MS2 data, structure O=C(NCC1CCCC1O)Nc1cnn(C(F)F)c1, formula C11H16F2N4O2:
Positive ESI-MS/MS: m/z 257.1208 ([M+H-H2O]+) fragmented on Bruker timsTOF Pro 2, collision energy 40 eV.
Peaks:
strong (>30%): 79.054 81.070 98.096
medium (5-30%): 77.038 87.035 94.040 110.035 114.047 132.038 134.053 160.032
weak (<5%): 78.014 94.043
CCS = 157.8
